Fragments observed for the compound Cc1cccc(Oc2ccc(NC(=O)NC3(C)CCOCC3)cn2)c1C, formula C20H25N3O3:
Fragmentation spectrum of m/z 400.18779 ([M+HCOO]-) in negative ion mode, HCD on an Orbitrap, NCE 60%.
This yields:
strong (>30%): 108.03267
medium (5-30%): 44.99775 213.10353
